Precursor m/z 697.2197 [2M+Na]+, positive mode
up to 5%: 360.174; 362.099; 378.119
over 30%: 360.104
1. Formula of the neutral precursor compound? C17H20FNO3S
2. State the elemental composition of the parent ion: C34H40F2N2NaO6S2+
3. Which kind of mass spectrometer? Bruker timsTOF Pro 2
4. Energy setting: 40 eV
5. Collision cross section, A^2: 250.5
